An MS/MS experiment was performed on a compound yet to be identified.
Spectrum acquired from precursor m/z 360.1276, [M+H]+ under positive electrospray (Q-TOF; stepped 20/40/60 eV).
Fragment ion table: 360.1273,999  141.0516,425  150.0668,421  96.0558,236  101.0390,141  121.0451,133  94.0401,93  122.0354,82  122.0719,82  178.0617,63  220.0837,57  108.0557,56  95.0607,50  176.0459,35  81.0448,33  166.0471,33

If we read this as [M+H]+, the neutral should be 360.1276 - 1.0073 = 359.1203 Da.
Accurate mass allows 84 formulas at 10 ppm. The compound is C17H15F2N5O2 (+2.6 ppm, 12 rings plus double bonds).
Reading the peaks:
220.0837 C9H10N5O2+, loss of C8H6F2
178.0617 C8H8N3O2+, loss of C9H8F2N2
141.0516 C8H7F2+, loss of C9H9N5O2
122.0354 C5H4N3O+, loss of C12H12F2N2O
121.0451 C8H6F+, loss of C9H10FN5O2
108.0557 C5H6N3+, loss of C12H10F2N2O2
101.0390 C8H5+, loss of C9H11F2N5O2
96.0558 C4H6N3+, loss of C13H10F2N2O2
94.0401 C4H4N3+, loss of C13H12F2N2O2
Structural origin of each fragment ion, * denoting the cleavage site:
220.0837 *c1noc(C2CC(=O)N(c3cn[nH]c3)C2)n1
178.0617 *C(C)c1noc(C2CC(=O)N(*)C2)n1
141.0516 *C(C)c1c(F)cccc1F
96.0558 *CN(*)c1cn[nH]c1
So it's CC(c1noc(C2CC(=O)N(c3cn[nH]c3)C2)n1)c1c(F)cccc1F, which fits C17H15F2N5O2.
